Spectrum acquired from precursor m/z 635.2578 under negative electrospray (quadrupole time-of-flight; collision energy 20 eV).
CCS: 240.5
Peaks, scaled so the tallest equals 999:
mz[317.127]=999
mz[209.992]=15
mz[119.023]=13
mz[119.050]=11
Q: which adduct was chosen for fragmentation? [2M-H]-
Predicted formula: C15H18N4O4
Q: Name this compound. 4-({3-[(5-cyanopyridin-2-yl)oxy]pyrrolidine-1-carbonyl}amino)butanoic acid
Deduced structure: N#Cc1ccc(OC2CCN(C(=O)NCCCC(=O)O)C2)nc1
